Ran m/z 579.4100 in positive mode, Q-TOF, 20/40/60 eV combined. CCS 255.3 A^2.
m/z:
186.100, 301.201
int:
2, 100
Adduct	[2M+Na]+
Formula	C15H26N4O
Fragments	301.201 C15H26N4NaO+
Smiles	Cc1nc(C(=O)N(CC(C)C)C2CCN(C)CC2)c[nH]1
